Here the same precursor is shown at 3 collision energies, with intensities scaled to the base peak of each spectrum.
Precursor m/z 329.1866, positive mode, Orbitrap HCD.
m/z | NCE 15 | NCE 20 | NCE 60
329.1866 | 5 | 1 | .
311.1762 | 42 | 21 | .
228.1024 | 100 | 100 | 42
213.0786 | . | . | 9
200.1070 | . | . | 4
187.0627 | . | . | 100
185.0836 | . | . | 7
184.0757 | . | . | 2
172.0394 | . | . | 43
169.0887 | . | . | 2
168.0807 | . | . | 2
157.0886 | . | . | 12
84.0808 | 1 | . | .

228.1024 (C14H14NO2+) is most intense at low collision energy but is overtaken by 187.0627 (C11H9NO2+) at high collision energy.
Ion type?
[M+H]+
Annotate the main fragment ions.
311.1762 C19H23N2O2+; 228.1024 C14H14NO2+; 187.0627 C11H9NO2+; 157.0886 C11H11N+
Provide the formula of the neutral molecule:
C19H24N2O3
Structure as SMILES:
COc1ccc2c(c1)c(C(=O)NCC(O)C1CC1)c(C)n2C1CC1
